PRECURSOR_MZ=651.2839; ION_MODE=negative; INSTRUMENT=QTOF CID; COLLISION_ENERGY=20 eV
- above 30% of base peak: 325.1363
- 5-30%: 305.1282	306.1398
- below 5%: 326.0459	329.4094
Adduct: [2M-H]-
Neutral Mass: 326.1442
Formula: C16H20F2N2O3
